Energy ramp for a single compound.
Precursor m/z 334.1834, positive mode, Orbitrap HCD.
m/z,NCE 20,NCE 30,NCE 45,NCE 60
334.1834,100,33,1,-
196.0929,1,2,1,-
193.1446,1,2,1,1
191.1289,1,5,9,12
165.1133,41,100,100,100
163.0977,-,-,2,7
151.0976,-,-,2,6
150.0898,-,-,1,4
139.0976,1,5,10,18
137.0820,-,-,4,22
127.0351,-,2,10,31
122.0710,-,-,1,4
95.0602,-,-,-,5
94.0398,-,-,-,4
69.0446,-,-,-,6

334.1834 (C17H22F2N5+) rules the low-energy spectrum, and 165.1133 (C8H13N4+) rules the high-energy one.
1. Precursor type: [M+H]+
2. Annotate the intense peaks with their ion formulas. 191.1289 C10H15N4+; 165.1133 C8H13N4+; 139.0976 C6H11N4+; 137.0820 C6H9N4+; 127.0351 C7H5F2+
3. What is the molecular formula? C17H21F2N5
4. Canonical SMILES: CCNc1ccnc(N2CCN(Cc3ccc(F)c(F)c3)CC2)n1
5. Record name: 2-{4-[(3,4-difluorophenyl)methyl]piperazin-1-yl}-N-ethylpyrimidin-4-amine
